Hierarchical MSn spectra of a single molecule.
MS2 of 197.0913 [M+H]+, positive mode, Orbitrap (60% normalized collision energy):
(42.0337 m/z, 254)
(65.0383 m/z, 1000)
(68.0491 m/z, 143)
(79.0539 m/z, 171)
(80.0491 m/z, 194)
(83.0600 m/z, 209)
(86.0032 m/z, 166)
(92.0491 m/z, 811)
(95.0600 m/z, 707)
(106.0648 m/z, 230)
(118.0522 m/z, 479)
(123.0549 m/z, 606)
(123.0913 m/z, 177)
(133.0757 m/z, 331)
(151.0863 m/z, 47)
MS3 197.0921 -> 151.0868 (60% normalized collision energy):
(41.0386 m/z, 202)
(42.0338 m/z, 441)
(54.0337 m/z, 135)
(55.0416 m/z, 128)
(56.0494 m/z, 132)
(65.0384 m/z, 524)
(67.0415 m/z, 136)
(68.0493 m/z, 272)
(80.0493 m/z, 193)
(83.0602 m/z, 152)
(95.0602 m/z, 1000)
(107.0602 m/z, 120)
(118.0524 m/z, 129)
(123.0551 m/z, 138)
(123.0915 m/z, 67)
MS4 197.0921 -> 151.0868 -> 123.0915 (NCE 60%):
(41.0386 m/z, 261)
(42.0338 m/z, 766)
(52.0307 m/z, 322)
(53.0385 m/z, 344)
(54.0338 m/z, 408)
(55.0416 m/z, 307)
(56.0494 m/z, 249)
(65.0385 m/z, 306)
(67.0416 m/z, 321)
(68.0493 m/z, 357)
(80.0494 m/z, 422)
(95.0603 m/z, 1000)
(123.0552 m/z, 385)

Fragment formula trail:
C9H13N2O3+ -(CH2O2)-> C8H11N2O+ -(CO)-> C7H11N2+
Question: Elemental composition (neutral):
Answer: C9H12N2O3
Question: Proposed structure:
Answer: Cn1cc(C(=O)O)c(C2CCOC2)n1
Question: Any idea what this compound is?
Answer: 1-methyl-3-(oxolan-3-yl)-1H-pyrazole-4-carboxylic acid
